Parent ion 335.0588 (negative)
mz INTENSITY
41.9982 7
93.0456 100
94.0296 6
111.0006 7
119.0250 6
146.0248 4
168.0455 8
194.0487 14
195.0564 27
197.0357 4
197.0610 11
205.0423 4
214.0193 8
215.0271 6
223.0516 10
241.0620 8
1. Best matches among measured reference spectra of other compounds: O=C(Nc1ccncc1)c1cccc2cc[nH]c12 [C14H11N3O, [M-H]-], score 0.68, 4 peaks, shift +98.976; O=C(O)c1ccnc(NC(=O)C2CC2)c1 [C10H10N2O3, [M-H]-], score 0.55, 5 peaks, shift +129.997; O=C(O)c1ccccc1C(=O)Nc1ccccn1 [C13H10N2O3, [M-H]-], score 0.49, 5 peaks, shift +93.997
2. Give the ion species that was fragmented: [M-H]-
3. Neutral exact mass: 336.0666
4. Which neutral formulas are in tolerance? C14H14Cl2N6 (+1.1 ppm), C19H13ClN2O2 (-1.4 ppm), C8H18ClFN4O5S (-2.9 ppm), C16H13FO7 (+4.6 ppm); 53 CHNOPSFCl formulas within 5 ppm
5. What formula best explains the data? C19H13ClN2O2
6. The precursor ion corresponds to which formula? C19H12ClN2O2-
7. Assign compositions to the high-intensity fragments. 223.0516 C13H7N2O2-, 215.0271 C13H8ClO-, 214.0193 C13H7ClO-, 195.0564 C12H7N2O-, 119.0250 C6H3N2O-, 111.0006 C6H4Cl-, 93.0456 C5H5N2-, 41.9982 CNO-
8. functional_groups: amide, ketone, benzene ring, pyridine, aryl chloride
9. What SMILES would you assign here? O=C(Nc1ccncc1)c1ccccc1C(=O)c1ccc(Cl)cc1
10. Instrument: Orbitrap ID-X
11. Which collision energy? NCE 60%
